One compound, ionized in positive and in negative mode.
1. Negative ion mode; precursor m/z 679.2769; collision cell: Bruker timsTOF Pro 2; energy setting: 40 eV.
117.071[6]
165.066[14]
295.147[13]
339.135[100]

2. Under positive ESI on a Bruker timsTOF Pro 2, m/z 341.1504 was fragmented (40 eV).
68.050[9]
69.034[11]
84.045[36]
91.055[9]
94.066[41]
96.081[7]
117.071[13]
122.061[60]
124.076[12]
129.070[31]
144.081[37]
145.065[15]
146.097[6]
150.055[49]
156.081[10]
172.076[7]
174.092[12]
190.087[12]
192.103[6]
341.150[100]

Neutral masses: 340.1421 from 679.2769 as [2M-H]-, 340.1431 from 341.1504 as [M+H]+.
Which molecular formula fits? C19H20N2O4. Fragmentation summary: from the [M+H]+ precursor, 150.055 C8H8NO2+; 144.081 C10H10N+; 122.061 C7H8NO+; 94.066 C6H8N+; 84.045 C4H6NO+. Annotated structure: Cc1nc(C2CC2)oc1C(=O)N1CC(C(=O)O)C(c2ccccc2)C1. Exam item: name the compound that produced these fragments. (3S,4R)-1-(2-cyclopropyl-4-methyl-1,3-oxazole-5-carbonyl)-4-phenylpyrrolidine-3-carboxylic acid.
